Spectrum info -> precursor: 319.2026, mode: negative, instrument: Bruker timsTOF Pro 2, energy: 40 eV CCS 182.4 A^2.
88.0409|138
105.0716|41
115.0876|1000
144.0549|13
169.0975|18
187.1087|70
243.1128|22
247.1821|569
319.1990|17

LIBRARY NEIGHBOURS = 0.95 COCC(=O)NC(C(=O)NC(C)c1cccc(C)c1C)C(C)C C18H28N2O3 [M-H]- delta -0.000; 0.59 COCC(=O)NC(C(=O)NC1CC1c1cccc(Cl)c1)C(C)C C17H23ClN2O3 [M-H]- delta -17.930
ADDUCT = [M-H]-
FORMULA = C18H28N2O3
PRECURSOR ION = C18H27N2O3-
FRAGMENTS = 247.1821 C15H23N2O-, 187.1087 C8H15N2O3-, 115.0876 C5H11N2O-, 105.0716 C8H9-, 88.0409 C3H6NO2-
NAME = (2S)-N-[1-(2,5-dimethylphenyl)ethyl]-2-(2-methoxyacetamido)-3-methylbutanamide
SMILES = COCC(=O)NC(C(=O)NC(C)c1cc(C)ccc1C)C(C)C
